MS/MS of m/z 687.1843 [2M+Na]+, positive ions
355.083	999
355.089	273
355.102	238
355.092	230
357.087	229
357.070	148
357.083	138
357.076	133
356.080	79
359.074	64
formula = C14H21ClN2O3S
instrument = Bruker timsTOF Pro 2
collision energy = 20 eV
ccs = 272.6
